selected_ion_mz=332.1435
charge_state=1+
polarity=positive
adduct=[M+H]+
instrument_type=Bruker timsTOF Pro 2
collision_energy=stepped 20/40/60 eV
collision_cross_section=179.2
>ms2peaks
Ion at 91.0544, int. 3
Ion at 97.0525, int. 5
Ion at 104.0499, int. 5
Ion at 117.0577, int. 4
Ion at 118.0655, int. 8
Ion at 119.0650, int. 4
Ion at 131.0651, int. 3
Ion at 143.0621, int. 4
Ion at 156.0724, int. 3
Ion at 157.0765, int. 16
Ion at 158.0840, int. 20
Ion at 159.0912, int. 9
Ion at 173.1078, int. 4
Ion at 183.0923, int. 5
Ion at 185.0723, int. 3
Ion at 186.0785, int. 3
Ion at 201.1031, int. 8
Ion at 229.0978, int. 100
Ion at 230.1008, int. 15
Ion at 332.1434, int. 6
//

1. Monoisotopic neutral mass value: 331.1354
2. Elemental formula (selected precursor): C17H22N3O2S+
3. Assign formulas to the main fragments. 229.0978 C13H13N2O2+, 201.1031 C12H13N2O+, 158.0840 C10H10N2+, 157.0765 C10H9N2+, 118.0655 C8H8N+
4. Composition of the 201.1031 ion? C12H13N2O+
5. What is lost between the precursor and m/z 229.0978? C4H9NS
6. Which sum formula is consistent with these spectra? C17H21N3O2S
7. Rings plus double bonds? 9
8. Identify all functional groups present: amide, aniline nitrogen, thioether, benzene ring
9. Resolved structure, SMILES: Cc1cc(CNc2cccc(C(=O)N3CCSCC3)c2C)no1
